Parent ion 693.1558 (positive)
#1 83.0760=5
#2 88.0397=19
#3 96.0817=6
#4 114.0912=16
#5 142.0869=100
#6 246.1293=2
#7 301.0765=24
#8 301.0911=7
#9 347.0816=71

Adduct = [2M+H]+
Formula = C14H19ClN2O4S
Precursor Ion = C28H39Cl2N4O8S2+
Fragments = 142.0869 C7H12NO2+; 114.0912 C6H12NO+; 88.0397 C3H6NO2+
Smiles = Cc1cccc(Cl)c1S(=O)(=O)NC1CCN(CC(=O)O)CC1
Instrument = Bruker timsTOF Pro 2
Collision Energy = 60 eV
Ccs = 249.4
